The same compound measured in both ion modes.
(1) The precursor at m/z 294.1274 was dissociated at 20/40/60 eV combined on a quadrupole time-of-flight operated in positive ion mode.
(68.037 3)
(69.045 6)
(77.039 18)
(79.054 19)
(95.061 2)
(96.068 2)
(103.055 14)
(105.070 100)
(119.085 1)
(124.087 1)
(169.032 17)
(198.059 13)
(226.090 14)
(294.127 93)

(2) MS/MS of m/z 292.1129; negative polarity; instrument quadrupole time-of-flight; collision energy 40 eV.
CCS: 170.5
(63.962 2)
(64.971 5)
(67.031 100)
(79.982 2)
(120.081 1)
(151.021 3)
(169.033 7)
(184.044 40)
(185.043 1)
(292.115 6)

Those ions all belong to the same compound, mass 293.1201 from 294.1274 as [M+H]+, 293.1202 from 292.1129 as [M-H]-.
1. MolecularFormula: C14H19N3O2S
2. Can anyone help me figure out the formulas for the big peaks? from the [M-H]- precursor, 184.044 C8H10NO2S-; 169.033 C8H9O2S-; 67.031 C3H3N2-; 64.971 HO2S-
3. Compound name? N-[3-(1H-imidazol-1-yl)propyl]-2,5-dimethylbenzene-1-sulfonamide
4. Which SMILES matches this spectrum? C(CCNS(=O)(=O)c1cc(C)ccc1C)n1ccnc1
